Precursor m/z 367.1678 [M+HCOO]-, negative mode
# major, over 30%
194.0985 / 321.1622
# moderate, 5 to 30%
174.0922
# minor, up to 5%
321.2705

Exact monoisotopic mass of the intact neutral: 322.1693
Provide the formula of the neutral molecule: C17H23FN2O3
Major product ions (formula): 321.1622 C17H22FN2O3-, 194.0985 C11H13FNO-, 174.0922 C11H12NO-
Which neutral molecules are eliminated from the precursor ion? CH2O2 (formic acid from the adduct) to 321.1622
Canonical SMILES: CC(C)(C)C(=O)Nc1ccc(F)c(C(=O)NC2CCCOC2)c1
Which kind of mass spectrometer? Bruker timsTOF Pro 2
CE: 40 eV
Collision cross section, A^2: 190.3
